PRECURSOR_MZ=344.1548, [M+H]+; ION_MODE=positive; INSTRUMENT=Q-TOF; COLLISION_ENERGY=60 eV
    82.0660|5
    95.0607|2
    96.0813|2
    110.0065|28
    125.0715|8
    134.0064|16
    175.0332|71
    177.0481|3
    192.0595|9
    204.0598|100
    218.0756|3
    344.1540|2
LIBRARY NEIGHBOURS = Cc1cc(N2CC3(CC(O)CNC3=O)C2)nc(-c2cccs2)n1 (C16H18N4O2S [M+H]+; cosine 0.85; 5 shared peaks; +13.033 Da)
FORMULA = C17H21N5OS
SMILES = C1(=O)NCC2(CCN(c3cc(C)nc(-c4cccs4)n3)CC2)N1C
